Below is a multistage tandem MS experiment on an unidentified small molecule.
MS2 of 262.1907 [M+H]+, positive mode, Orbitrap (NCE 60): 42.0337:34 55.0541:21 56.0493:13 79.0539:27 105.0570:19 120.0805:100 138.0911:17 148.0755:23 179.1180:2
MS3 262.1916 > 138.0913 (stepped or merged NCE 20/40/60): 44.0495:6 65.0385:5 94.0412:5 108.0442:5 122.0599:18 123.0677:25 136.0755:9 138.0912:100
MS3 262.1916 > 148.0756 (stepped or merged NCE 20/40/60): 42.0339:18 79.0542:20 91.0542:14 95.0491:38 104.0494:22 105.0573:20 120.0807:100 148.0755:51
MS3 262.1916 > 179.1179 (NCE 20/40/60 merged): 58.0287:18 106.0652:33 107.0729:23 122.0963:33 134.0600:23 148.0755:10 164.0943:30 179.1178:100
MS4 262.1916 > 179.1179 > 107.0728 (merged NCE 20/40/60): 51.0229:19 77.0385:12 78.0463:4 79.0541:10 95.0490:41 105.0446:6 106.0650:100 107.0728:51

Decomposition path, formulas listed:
C15H24N3O+ -(C6H14N2)-> C9H10NO+
C15H24N3O+ -(C5H9N)-> C10H15N2O+ -(C3H6NO)-> C7H9N+
- Formula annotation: C15H23N3O
- Which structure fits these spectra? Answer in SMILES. CN(C)c1cccc(C(=O)N(C)C2CCNCC2)c1
